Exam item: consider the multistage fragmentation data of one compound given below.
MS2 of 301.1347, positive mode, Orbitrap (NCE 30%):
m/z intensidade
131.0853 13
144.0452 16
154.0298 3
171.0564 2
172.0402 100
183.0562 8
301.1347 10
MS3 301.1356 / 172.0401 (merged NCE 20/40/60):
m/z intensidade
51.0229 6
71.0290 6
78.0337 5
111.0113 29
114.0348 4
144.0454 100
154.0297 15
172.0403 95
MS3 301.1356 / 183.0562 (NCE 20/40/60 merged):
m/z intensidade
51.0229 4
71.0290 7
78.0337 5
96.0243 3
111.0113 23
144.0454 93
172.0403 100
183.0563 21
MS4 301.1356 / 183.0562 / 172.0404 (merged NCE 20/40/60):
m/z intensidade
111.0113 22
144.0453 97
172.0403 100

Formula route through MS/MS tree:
C17H18FN2O2+, minus C7H12FN gives C10H6NO2+
C17H18FN2O2+, minus C9H10 gives C8H8FN2O2+
adduct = [M+H]+
formula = C17H17FN2O2
smiles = COc1cnc(C(=O)N2CCC(c3ccccc3)C2)c(F)c1
